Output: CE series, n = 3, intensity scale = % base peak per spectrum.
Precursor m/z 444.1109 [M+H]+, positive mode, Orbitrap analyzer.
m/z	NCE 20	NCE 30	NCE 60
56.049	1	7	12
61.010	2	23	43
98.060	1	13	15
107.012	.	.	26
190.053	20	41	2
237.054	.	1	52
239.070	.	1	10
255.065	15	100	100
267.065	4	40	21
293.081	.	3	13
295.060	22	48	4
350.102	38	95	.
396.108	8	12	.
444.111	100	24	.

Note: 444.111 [C22H22NO7S+] is the top peak at low CE, replaced by 255.065 [C15H11O4+] once the energy is high.
Question: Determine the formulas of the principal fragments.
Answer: 396.108 C21H18NO7+; 350.102 C20H16NO5+; 295.060 C17H11O5+; 267.065 C16H11O4+; 255.065 C15H11O4+; 237.054 C15H9O3+; 190.053 C7H12NO3S+; 98.060 C5H8NO+
Question: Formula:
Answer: C22H21NO7S
Question: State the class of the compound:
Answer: Phenylpropanoids and polyketides / Flavonoids
Question: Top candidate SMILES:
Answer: o1c(-c2ccccc2)cc(=O)c2c(O)cc(OCC(=O)NC(CCSC)C(=O)O)cc12
